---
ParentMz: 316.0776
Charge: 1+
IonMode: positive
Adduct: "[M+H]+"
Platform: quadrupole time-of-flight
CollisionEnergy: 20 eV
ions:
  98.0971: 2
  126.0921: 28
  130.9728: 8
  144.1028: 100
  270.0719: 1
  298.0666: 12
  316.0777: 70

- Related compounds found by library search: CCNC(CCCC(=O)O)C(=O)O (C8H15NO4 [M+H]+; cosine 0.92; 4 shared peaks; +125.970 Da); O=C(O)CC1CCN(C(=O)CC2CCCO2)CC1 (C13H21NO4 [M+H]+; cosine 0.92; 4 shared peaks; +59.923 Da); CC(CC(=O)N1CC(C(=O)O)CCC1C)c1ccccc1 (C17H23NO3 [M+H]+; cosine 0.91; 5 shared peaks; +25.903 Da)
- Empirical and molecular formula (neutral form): C14H18ClNO3S
- Which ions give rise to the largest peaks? 298.0666 C14H17ClNO2S+, 144.1028 C7H14NO2+, 130.9728 C5H4ClS+, 126.0921 C7H12NO+
- Unsaturation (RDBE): 6
- Deduced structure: CC1C(C(=O)O)CCCN1C(=O)CCc1cc(Cl)cs1
